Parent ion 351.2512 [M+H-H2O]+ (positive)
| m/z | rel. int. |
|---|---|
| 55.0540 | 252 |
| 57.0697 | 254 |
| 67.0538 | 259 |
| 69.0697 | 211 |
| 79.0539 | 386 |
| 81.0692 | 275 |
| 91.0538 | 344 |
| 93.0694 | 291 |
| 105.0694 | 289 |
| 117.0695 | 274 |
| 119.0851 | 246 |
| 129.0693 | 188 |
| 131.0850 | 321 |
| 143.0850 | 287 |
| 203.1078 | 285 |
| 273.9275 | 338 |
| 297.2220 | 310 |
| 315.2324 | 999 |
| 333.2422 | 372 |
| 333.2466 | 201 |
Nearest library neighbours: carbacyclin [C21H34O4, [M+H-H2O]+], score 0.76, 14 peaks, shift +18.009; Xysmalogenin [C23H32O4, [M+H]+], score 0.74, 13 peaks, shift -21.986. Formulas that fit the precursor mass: C14H33FN6O4 (-0.7 ppm), C19H38F2O2S (-4.3 ppm), C12H33ClN10O (+4.8 ppm), C21H36O5 (-4.8 ppm); 14 CHNOPSFCl formulas within 5 ppm. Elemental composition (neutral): C21H36O5. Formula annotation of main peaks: 333.2422 C21H33O3+, 131.0850 C10H11+, 93.0694 C7H9+, 91.0538 C7H7+, 79.0539 C6H7+. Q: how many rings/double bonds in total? 4. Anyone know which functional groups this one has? carboxylic acid; alcohol. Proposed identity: Carboprost. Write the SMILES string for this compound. CCCCCC(C)(O)C=CC1C(O)CC(O)C1CC=CCCCC(=O)O. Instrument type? Orbitrap ID-X. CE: NCE 15/20/60 merged.
